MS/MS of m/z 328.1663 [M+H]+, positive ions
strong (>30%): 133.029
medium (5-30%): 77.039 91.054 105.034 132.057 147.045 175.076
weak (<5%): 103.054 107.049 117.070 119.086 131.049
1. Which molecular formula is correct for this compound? C18H21N3O3
2. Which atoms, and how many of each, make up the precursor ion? C18H22N3O3+
3. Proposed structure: CC1(C)COc2c(C(=O)NC3CC(O)C3n3cccn3)cccc21
4. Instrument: Bruker timsTOF Pro 2
5. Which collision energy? 60 eV
6. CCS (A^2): 178.5
